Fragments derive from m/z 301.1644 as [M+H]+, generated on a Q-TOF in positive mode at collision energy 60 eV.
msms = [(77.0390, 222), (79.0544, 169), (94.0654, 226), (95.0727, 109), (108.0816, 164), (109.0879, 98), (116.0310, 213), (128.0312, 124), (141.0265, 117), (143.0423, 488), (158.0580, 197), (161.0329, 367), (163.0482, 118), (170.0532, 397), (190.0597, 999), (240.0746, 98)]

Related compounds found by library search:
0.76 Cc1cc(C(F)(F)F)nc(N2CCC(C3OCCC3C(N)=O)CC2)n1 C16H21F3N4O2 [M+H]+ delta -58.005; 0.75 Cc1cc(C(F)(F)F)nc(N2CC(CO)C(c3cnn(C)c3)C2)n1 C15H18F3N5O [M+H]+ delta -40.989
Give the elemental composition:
C14H19F3N4
Structure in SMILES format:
Cc1cc(C(F)(F)F)nc(N2CC3CCN(C)CC3C2)n1
